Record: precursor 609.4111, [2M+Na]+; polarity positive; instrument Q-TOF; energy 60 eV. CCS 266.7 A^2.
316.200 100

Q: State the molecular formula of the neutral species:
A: C16H27N3O2
